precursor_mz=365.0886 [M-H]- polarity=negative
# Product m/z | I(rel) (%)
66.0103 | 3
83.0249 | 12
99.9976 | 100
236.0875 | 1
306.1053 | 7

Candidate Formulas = C19H15FN4OS (+2.2 ppm), C11H19N4O8P (+5.0 ppm), C21H16ClFN2O (+6.4 ppm); 139 CHNOPSFCl formulas within 10 ppm
Formula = C19H15FN4OS
Fragments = 99.9976 C2H2N3S-
Groups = amide, benzene ring, indole, aryl fluoride
Smiles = O=C(CCc1c(-c2ccccc2)[nH]c2ccc(F)cc12)Nc1nncs1
Name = 3-(5-fluoro-2-phenyl-1H-indol-3-yl)-N-(1,3,4-thiadiazol-2-yl)propanamide
Instrument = Bruker timsTOF Pro 2
Collision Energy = 40 eV
Ccs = 187.0
